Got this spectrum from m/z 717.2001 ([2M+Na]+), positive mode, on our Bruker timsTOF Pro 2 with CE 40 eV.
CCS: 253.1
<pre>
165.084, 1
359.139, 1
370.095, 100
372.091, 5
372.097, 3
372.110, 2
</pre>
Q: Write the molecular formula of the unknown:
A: C15H17N5O3S
